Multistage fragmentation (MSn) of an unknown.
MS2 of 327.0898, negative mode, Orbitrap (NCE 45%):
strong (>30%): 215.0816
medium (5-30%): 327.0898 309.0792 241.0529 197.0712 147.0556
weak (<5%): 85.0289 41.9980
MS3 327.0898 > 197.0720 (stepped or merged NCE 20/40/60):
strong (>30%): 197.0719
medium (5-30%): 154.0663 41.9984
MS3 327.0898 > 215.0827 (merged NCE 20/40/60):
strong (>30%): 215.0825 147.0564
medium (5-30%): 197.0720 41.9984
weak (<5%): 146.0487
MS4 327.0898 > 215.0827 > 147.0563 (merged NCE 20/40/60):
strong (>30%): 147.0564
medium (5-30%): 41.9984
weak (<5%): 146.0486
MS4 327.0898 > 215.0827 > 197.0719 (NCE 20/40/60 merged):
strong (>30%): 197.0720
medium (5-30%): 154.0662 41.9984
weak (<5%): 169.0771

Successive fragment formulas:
C18H16ClN2O2- -(C6H7ClO)-> C12H9N2O-
C18H16ClN2O2- -(C6H5Cl)-> C12H11N2O2- -(C4H4O)-> C8H7N2O-
C18H16ClN2O2- -(C6H5Cl)-> C12H11N2O2- -(H2O)-> C12H9N2O-
1. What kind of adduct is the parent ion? [M-H]-
2. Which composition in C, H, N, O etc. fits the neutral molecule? C18H17ClN2O2
3. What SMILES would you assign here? Cc1c(NC(=O)c2cccc(Cl)c2)cccc1NC(=O)C1CC1
